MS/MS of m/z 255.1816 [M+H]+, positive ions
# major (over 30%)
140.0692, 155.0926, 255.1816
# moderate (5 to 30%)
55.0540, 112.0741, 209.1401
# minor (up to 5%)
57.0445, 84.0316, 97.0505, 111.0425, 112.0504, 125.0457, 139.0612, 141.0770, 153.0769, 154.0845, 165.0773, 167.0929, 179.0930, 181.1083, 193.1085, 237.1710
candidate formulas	C12H22N4O2 (+0.2 ppm), C7H23ClN8 (+3.6 ppm), C9H23FN4O3 (-4.3 ppm)
formula	C12H22N4O2
precursor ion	C12H23N4O2+
fragments	155.0926 C6H11N4O+; 140.0692 C5H8N4O+; 112.0741 C4H8N4+
rdbe	4
groups	alcohol, methoxy, pyrimidine
smiles	CCCCC(CO)Nc1nc(NC)ncc1OC
name	Interferon receptor agonist
instrument	Orbitrap ID-X
collision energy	stepped or merged NCE 20/45/60
